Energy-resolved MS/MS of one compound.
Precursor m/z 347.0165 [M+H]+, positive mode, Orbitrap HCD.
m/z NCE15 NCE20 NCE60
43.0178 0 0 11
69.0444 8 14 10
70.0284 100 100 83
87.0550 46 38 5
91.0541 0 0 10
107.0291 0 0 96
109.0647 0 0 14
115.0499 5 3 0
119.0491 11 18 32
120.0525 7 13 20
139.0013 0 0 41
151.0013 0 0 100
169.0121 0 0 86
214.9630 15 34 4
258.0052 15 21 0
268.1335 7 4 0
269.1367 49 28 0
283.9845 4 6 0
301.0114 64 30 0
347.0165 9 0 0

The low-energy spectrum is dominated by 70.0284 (C3H4NO+), the high-energy spectrum by 151.0013 (C8H4FS+).
1. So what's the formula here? C12H11FN2O5S2
2. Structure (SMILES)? NC(=O)CC(NS(=O)(=O)c1cc2cc(F)ccc2s1)C(=O)O
3. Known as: (2S)-3-carbamoyl-2-(5-fluoro-1-benzothiophene-2-sulfonamido)propanoic acid
